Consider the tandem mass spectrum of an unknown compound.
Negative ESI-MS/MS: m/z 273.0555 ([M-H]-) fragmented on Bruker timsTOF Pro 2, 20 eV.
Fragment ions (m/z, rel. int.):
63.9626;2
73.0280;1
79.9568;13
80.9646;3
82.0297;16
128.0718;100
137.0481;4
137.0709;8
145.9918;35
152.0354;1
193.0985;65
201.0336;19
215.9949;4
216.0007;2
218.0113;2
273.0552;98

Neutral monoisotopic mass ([M-H]-): 273.0555 + 1.0073 = 274.0628 Da
47 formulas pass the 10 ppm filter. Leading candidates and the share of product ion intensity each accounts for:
C10H14N2O5S +1.6 ppm, 97%
C7H15FN2O6S -2.6 ppm, 86%
C12H11N4O2P +3.0 ppm, 69%
C11H16ClN2O2P -3.7 ppm, 91%
C8H17ClFN2O3P -7.9 ppm, 81%
m/z 63.9626 -> O2S- (from C10H14N2O5S); no match within C11H16ClN2O2P.
Of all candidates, C10H14N2O5S explains the product ions best (+1.6 ppm, RDBE 5).
So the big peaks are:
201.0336 C7H9N2O3S-, loss of C3H4O2
145.9918 C4H4NO3S-, loss of C6H9NO2
128.0718 C6H10NO2-, loss of C4H3NO3S
82.0297 C4H4NO-, loss of C6H9NO4S
79.9568 O3S-, loss of C10H13N2O2
Solution: 2-[N-cyclopropyl(1,2-oxazol-3-yl)methanesulfonamido]propanoic acid (C10H14N2O5S), SMILES O=C(O)C(C)N(C1CC1)S(=O)(=O)Cc1ccon1.
